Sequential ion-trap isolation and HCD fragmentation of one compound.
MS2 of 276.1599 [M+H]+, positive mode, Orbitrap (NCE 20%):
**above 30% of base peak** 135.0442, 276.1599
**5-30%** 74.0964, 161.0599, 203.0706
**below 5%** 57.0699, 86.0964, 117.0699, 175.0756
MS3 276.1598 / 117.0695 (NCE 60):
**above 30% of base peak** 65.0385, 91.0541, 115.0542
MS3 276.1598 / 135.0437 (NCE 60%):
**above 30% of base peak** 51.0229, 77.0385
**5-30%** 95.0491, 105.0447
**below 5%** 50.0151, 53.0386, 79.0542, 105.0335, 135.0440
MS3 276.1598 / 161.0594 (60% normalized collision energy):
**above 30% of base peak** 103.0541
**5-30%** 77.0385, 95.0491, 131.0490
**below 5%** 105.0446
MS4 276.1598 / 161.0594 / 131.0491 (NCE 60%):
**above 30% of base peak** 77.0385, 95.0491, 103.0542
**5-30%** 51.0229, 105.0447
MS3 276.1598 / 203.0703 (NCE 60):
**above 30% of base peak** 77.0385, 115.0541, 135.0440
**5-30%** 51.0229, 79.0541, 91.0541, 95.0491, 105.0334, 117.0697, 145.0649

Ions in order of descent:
C16H22NO3+, minus C7H13NO3 gives C9H9+
C16H22NO3+, minus C8H15NO gives C8H7O2+
C16H22NO3+, minus C6H13NO gives C10H9O2+, minus CH2O gives C9H7O+
C16H22NO3+, minus C4H11N gives C12H11O3+
Formula: C16H21NO3
Smiles: CC(C)CNC(=O)C=CCCc1ccc2c(c1)OCO2
Name: 4,5-Dihydropiperlonguminine
Reported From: Piper tuberculatum, Piper swartzianum, Zanthoxylum monophyllum, Zanthoxylum gilletii, among others
